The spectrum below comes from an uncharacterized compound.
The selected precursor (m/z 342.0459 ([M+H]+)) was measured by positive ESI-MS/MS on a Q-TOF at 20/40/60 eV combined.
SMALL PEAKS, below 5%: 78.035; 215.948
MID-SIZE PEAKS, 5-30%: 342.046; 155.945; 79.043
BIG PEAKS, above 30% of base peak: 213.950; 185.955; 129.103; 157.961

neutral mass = 341.0375
precursor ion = C13H17BrN3O3+
fragments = 213.950 C7H5BrNO2+; 185.955 C6H5BrNO+; 157.961 C5H5BrN+; 155.945 C5H3BrN+; 129.103 C6H13N2O+; 79.043 C5H5N+; 78.035 C5H4N+
formula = C13H16BrN3O3
rdbe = 7
groups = amide; secondary amine; pyridine; morpholine; pyrrolidine; aryl bromide
smiles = N1(C(=O)Cn2cc(Br)ccc2=O)CCOC2CNCC21
